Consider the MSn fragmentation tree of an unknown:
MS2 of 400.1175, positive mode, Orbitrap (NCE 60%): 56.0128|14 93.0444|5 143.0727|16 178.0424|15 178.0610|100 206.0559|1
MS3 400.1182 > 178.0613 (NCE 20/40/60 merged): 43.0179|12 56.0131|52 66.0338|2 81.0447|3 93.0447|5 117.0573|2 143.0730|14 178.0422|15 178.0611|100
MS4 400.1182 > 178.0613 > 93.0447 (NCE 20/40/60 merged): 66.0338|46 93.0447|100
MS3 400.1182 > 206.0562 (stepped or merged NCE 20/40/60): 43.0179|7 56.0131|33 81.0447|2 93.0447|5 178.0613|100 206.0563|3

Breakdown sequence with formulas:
C19H19ClN5O3+ -(C11H11ClN2O)-> C8H8N3O2+
C19H19ClN5O3+ -(C10H11ClN2)-> C9H8N3O3+
- How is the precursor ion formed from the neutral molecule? [M+H]+
- Formula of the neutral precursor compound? C19H18ClN5O3
- Name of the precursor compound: N-[2-(5-CHLORO-1H-INDOL-3-YL)ETHYL]-2-{3,4-DIMETHYL-7-OXO-6H,7H-[1,2]OXAZOLO[3,4-D]PYRIDAZIN-6-YL}ACETAMIDE
- Report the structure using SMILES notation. Cc1nn(CC(=O)NCCc2c[nH]c3ccc(Cl)cc23)c(=O)c2noc(C)c12
